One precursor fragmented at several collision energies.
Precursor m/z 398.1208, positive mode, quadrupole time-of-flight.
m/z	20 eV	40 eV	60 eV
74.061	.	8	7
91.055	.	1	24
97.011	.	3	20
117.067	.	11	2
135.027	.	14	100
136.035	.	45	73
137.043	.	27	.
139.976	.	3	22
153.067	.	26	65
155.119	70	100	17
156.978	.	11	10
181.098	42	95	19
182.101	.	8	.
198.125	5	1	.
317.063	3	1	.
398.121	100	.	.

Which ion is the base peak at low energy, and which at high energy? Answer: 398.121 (C17H24N3O4S2+) and 135.027 (C8H7S+), respectively.
adduct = [M+H]+
formula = C17H23N3O4S2
smiles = CC1CC(NC(=O)N2CC(NC(=O)C3CCC3)C2)c2ccsc2S1(=O)=O
